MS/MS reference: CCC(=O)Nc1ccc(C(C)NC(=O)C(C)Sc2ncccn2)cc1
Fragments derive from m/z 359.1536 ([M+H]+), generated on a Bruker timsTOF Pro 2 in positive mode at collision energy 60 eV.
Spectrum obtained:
**abundant** 120.081 [C8H10N+]
**less abundant** 103.055 [C8H7+] 139.033 [C6H7N2S+]
**low abundance** 77.039 [C6H5+] 80.050 [C5H6N+] 91.055 [C7H7+] 93.057 [C6H7N+] 93.071 94.066 [C6H8N+] 118.066 [C8H8N+] 119.072 [C8H9N+]
Ion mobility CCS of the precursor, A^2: 177.9
